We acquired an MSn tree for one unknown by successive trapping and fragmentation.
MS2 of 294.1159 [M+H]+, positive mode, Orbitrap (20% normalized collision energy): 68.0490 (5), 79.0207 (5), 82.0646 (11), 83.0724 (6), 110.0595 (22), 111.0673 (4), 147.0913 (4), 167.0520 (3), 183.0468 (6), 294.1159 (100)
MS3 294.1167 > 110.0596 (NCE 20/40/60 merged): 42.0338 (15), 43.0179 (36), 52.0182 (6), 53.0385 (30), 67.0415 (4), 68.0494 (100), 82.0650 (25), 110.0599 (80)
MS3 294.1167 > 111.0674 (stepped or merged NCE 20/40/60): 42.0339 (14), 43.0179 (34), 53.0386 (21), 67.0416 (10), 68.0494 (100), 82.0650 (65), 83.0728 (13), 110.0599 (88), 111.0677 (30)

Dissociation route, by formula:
C15H20NO3S+ -(C9H12O2S)-> C6H8NO+
C15H20NO3S+ -(C9H11O2S)-> C6H9NO+
formula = C15H19NO3S
smiles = Cc1noc(C)c1CS(=O)(=O)c1ccc(C(C)C)cc1
